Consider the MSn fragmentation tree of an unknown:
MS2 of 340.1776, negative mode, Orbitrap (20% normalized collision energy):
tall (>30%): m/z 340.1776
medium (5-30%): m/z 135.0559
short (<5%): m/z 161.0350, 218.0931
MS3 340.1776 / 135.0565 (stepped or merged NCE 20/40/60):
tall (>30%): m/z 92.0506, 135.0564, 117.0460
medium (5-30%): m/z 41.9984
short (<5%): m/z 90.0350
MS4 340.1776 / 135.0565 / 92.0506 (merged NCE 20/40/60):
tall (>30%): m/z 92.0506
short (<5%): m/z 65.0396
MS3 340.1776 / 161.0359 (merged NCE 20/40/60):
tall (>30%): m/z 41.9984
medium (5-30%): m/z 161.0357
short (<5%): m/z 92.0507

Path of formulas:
C18H22N5O2-, minus C11H15N3O gives C7H7N2O-, minus CHNO gives C6H6N-
C18H22N5O2-, minus C10H17N3 gives C8H5N2O2-
How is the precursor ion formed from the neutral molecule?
[M-H]-
Which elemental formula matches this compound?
C18H23N5O2
Predicted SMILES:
CCn1cnc2c1CCN(C(C)C(=O)Nc1ccc(C(N)=O)cc1)C2
